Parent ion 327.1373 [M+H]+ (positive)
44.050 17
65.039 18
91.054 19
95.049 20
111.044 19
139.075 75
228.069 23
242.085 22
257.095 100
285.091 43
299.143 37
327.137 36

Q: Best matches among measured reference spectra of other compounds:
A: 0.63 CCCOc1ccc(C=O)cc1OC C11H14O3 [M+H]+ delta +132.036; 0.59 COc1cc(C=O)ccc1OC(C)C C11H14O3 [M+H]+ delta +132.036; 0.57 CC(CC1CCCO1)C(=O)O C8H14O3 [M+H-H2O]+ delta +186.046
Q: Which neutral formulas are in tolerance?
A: C15H22N2O4S (0.0 ppm), C12H20F2N2O6 (+3.3 ppm), C16H18N6S (-4.1 ppm); 26 CHNOPSFCl formulas within 5 ppm
Q: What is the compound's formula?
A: C15H22N2O4S
Q: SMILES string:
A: CCOc1cccc(S(=O)(=O)N2CCN(C(C)C)C(=O)C2)c1
Q: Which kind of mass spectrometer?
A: Orbitrap ID-X, MSn scans merged into one pseudo-MS2
Q: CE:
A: merged NCE 20/30/40/60
